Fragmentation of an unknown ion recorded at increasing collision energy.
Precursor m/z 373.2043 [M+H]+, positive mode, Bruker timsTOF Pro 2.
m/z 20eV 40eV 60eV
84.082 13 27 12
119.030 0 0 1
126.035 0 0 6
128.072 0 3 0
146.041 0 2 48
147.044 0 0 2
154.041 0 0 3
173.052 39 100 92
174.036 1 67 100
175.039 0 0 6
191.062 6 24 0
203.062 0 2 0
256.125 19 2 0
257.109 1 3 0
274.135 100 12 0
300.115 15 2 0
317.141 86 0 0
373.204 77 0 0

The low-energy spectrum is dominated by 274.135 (C15H17FN3O+), the high-energy spectrum by 174.036 (C10H5FNO+).
Provide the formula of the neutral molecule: C20H25FN4O2. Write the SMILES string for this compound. CC(C)(C)NC(=O)N1CCC(NC(=O)c2cc(F)cc3cccnc23)CC1. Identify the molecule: N-[1-(tert-butylcarbamoyl)piperidin-4-yl]-6-fluoroquinoline-8-carboxamide.
